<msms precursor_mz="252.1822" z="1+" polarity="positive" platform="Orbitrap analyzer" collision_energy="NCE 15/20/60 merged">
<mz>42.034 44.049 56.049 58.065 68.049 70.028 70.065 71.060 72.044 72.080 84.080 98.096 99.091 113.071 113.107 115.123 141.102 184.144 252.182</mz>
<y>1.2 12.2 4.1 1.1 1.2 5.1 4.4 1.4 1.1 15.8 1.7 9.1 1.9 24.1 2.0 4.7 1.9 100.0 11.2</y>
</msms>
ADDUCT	[M+H]+
FORMULA	C12H21N5O
GROUPS	tertiary amine, urea, piperazine, imidazole
SMILES	c1cn(CCNC(=O)N2CCN(CC)CC2)cn1
